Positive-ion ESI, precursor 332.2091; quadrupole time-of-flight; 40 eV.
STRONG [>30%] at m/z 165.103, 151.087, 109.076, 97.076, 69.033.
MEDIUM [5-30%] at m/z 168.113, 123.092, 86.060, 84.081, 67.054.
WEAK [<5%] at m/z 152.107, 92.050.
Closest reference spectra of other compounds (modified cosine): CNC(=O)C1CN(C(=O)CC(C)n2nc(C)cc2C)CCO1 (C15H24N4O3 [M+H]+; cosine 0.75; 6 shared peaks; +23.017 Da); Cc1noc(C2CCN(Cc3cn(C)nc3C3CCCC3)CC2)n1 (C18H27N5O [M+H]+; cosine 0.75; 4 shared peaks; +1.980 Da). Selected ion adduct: [M+H]+. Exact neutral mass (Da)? 331.2008. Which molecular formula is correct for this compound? C17H25N5O2. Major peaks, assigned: 151.087 C8H11N2O+, 109.076 C6H9N2+, 97.076 C5H9N2+. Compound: 3-(3,5-dimethyl-1H-pyrazol-1-yl)-N-[1-(5-methyl-1,2,4-oxadiazol-3-yl)cyclopentyl]butanamide. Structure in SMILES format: Cc1cc(C)n(C(C)CC(=O)NC2(c3noc(C)n3)CCCC2)n1.
